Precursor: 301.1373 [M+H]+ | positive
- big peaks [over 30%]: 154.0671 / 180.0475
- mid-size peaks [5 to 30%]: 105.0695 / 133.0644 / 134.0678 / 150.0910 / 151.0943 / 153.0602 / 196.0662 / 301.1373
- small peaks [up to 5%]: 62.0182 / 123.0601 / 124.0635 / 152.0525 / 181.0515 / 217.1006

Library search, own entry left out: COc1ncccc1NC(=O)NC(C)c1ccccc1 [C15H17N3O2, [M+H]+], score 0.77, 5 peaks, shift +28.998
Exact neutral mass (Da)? 300.1296
Formula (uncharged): C17H20N2OS
Structure, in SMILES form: Cc1ccc(CNC(=O)c2cc3c(s2)N(C)CCC3)cc1
Putative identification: 7-METHYL-N-[(4-METHYLPHENYL)METHYL]-4H,5H,6H,7H-THIENO[2,3-B]PYRIDINE-2-CARBOXAMIDE
Which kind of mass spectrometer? Orbitrap ID-X
CE: NCE 30%
